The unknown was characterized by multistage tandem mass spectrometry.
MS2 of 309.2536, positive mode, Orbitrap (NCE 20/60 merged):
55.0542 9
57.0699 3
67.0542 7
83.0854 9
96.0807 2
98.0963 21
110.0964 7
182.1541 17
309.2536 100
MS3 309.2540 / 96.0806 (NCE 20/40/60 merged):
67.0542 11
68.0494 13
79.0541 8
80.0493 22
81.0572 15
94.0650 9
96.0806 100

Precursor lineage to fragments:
C18H33N2O2+, minus C12H23NO2 gives C6H10N+
Question: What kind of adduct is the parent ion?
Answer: [M+H]+
Question: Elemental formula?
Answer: C18H32N2O2
Question: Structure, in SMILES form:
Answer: C1CC(N2CCC(CNC(=O)CC3CCCC3)CC2)CCO1
